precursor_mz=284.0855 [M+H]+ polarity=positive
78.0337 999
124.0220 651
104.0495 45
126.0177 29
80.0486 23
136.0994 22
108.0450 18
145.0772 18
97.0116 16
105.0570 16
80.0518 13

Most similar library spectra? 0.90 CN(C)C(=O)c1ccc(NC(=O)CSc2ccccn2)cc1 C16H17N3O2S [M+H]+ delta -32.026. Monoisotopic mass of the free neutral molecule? 283.0779. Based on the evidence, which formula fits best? C15H13N3OS. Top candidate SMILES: N#CCc1ccc(NC(=O)CSc2ccccn2)cc1. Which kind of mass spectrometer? Bruker timsTOF Pro 2. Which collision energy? 60 eV. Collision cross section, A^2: 170.8.
